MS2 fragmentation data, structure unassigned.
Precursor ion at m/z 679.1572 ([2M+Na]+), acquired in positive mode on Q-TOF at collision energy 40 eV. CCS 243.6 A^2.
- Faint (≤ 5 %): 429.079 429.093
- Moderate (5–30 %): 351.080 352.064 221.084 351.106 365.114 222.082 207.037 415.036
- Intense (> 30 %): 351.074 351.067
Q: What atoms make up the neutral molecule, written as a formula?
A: C15H12F4N2O2
Q: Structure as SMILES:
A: c1cc(N(C)C(=O)c2cccnc2C(F)(F)F)cc(F)c1OC
